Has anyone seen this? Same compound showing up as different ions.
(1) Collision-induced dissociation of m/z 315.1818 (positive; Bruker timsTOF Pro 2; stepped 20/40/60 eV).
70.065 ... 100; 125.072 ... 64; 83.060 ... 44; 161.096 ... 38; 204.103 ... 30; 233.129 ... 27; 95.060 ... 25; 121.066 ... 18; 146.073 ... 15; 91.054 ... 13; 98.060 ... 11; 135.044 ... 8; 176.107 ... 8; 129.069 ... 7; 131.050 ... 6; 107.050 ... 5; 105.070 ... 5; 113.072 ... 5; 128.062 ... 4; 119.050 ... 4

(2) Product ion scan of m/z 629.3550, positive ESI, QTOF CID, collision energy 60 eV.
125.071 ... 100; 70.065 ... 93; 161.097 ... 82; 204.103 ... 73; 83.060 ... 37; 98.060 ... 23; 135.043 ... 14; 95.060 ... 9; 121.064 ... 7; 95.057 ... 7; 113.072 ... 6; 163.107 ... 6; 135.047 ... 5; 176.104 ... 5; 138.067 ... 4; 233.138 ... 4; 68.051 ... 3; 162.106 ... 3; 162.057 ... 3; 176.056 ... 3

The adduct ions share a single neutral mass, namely 314.1745 from 315.1818 as [M+H]+; 314.1739 from 629.3550 as [2M+H]+.
formula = C17H22N4O2
fragments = from the [M+H]+ precursor, 204.103 C12H14NO2+, 161.096 C11H13O+, 125.072 C6H9N2O+, 83.060 C4H7N2+, 70.065 C4H8N+
smiles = COc1ccc(C2CCCN2C(=O)NCc2c[nH]nc2C)cc1
name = 2-(4-methoxyphenyl)-N-[(3-methyl-1H-pyrazol-4-yl)methyl]pyrrolidine-1-carboxamide
